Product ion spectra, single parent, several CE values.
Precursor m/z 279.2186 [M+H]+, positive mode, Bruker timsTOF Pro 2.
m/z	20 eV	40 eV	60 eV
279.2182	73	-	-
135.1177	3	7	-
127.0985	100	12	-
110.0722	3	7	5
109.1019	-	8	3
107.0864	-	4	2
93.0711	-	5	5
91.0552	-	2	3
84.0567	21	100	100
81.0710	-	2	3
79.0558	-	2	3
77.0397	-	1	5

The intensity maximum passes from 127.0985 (C5H11N4+) at low energy to 84.0567 (C3H6N3+) at high energy.
Base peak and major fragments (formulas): 127.0985 C5H11N4+; 84.0567 C3H6N3+. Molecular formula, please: C15H26N4O. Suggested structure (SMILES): N(C(=O)CC(C)C1CCCCC1)C(C)c1nncn1C.
